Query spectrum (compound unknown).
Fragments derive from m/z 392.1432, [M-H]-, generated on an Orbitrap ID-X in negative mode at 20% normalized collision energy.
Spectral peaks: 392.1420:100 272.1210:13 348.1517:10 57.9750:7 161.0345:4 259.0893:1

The [M-H]- assignment implies a neutral mass of 392.1432 + 1.0073 = 393.1505 Da.
For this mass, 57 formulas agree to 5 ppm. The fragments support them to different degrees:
C12H21F2N9O2S -0.6 ppm, 100%
C22H23N3O2S -1.6 ppm, 100%
C13H25FN7O2PS -1.9 ppm, 100%
C15H28F4NO2PS -2.5 ppm, 100%
Tied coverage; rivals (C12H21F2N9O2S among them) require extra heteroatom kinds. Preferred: C22H23N3O2S, -1.6 ppm, RDBE 13.
Observed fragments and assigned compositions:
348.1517 C21H22N3S-, loss of carbon dioxide (CO2)
57.9750 CNS-, loss of C21H22N2O2
For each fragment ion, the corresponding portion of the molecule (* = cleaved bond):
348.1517 *c1cccc(N2C(=S)N=C(Nc3cccc(C)c3)C23CCCCC3)c1
We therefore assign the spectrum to Cc1cccc(NC2=NC(=S)N(c3cccc(C(=O)O)c3)C23CCCCC3)c1, a compound of formula C22H23N3O2S.
